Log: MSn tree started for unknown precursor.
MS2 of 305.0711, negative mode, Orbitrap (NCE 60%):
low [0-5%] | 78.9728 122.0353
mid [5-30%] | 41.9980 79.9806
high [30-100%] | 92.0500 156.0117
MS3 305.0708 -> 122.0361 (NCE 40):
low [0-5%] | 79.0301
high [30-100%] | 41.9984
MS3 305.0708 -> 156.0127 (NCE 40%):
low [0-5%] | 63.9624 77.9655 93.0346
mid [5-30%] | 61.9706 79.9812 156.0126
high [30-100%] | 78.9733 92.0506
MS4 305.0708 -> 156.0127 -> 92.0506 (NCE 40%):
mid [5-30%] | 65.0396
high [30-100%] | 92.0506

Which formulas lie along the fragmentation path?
C13H13N4O3S- -(C8H9NO2S)-> C5H4N3O-
C13H13N4O3S- -(C7H7N3O)-> C6H6NO2S-
Precursor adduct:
[M-H]-
Formula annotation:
C13H14N4O3S
2D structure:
O=C(NCCNS(=O)(=O)c1ccccc1)c1cnccn1
